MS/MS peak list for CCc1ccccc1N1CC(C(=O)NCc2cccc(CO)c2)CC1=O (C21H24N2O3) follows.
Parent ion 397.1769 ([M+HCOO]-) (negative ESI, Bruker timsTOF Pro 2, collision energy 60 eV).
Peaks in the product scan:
productMz = [98.025,104.051,134.061,160.073,160.076,162.056,188.067,188.072,190.085,218.082]
intensity = [100,11,11,3,12,5,3,9,5,4]
ion = ["C4H4NO2-","C7H6N-","C8H8NO-","","C10H10NO-","C9H8NO2-","","C11H10NO2-","","C12H12NO3-"]
Ion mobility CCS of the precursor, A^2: 197.8
